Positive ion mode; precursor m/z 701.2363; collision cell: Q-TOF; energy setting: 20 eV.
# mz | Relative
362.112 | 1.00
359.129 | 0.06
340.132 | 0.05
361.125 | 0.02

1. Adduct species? [2M+Na]+
2. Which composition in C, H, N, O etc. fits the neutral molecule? C18H17N3O4
3. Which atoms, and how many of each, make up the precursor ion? C36H34N6NaO8+
